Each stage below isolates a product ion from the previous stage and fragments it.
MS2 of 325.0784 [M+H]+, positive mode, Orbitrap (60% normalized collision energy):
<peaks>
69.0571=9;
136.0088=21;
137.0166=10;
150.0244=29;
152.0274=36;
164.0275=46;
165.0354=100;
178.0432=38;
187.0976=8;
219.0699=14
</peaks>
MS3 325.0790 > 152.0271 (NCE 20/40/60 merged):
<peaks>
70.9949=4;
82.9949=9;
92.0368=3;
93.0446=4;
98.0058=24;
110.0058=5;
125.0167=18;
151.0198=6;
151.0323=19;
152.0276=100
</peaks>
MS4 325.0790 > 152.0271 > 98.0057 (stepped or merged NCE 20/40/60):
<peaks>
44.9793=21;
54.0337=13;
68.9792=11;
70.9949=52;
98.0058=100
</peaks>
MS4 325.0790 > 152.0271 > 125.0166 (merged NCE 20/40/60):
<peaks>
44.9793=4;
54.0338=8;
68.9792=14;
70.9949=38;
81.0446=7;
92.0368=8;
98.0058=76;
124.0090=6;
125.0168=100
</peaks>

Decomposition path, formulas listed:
C13H17N4O2S2+ -(C7H11NO2S)-> C6H6N3S+ -(C2H2N2)-> C4H4NS+
C13H17N4O2S2+ -(C7H11NO2S)-> C6H6N3S+ -(CHN)-> C5H5N2S+
1. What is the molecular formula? C13H16N4O2S2
2. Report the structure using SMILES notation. n1c(N2CCN(S(=O)(=O)C3CC3)CC2)sc2ccncc12
